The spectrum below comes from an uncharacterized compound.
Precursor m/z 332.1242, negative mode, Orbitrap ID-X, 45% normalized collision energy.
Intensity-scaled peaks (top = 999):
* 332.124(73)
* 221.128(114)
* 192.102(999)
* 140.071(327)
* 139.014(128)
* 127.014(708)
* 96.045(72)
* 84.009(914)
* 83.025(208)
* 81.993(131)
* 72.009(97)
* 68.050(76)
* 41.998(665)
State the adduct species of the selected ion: [M-H]-. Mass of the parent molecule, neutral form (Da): 333.1325. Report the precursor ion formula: C16H18N3O5-. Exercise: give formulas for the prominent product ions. 192.102 C11H14NO2-; 127.014 C4H3N2O3-; 84.009 C3H2NO2-. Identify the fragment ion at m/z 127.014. C4H3N2O3-. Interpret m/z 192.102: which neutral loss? C5H4N2O3. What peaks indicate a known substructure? 41.998 = cyanate. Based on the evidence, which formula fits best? C16H19N3O5. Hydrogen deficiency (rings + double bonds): 9. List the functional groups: amide; piperidine; pyrrolidine. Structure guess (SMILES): O=C(NC1C2CN(C(=O)c3coc(=O)[nH]3)CC21)C1CC2CCC1O2.
